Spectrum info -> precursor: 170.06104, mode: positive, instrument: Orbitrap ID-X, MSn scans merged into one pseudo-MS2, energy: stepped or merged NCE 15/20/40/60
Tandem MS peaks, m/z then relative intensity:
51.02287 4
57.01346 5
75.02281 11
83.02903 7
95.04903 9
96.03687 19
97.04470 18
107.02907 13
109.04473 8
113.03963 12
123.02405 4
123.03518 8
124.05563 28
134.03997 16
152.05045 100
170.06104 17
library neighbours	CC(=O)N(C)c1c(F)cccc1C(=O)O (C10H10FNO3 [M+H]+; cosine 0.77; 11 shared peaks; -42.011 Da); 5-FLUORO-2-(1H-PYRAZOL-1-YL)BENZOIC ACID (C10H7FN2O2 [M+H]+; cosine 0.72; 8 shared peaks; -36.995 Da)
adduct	[M+H]+
candidate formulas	C8H8FNO2 (-0.8 ppm), C3H9ClFN5 (+4.2 ppm)
formula	C8H8FNO2
fragments	152.05045 C8H7FNO+, 134.03997 C8H5FN+, 124.05563 C7H7FN+, 97.04470 C6H6F+, 96.03687 C6H5F+
smiles	CNc1ccc(F)cc1C(=O)O
